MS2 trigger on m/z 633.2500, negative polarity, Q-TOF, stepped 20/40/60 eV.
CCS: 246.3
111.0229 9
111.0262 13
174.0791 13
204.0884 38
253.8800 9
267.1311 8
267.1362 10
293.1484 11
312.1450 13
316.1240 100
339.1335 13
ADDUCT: [2M-H]-
NEUTRAL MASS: 317.1288
FORMULA: C15H16FN5O2
PRECURSOR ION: C30H31F2N10O4-
RDBE: 10
SMILES: Cc1cc(NCC(O)COc2cccc(F)c2)n2ncnc2n1
